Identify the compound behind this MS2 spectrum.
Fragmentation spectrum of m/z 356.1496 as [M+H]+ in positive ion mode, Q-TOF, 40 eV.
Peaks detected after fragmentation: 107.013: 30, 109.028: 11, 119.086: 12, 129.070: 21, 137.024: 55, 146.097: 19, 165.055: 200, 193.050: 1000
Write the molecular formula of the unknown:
C20H21NO5
Structure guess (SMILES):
COc1cc(C(=O)N2CCc3ccccc3C2CO)cc2c1OCCO2
